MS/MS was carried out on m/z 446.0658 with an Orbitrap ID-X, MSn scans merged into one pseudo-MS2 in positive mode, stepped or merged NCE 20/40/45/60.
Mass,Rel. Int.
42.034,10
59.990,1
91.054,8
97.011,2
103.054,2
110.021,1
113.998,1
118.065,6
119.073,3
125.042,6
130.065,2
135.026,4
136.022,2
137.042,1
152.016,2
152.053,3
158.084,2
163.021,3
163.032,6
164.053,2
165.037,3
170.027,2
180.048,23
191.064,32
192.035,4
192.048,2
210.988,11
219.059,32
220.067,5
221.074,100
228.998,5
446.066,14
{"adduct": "[M+H]+", "candidate_formulas": "C17H15ClF3N5O2S (-0.4 ppm), C11H15Cl2F2N9O4 (-1.5 ppm), C20H8F5N5O2 (-2.9 ppm), C16H13F2N3O10 (+3.6 ppm), C14H15F4N3O7S (+4.1 ppm); 155 CHNOPSFCl formulas within 5 ppm", "formula": "C17H15ClF3N5O2S", "fragments": "221.074 C11H13N2OS+, 219.059 C11H11N2OS+, 210.988 C6H3ClF3N2O+, 191.064 C10H11N2S+, 163.032 C8H7N2S+", "smiles": "Cc1nc2sc3c(c2c(=O)n1NC(=O)c1nn(C)c(C(F)(F)F)c1Cl)CCCC3"}
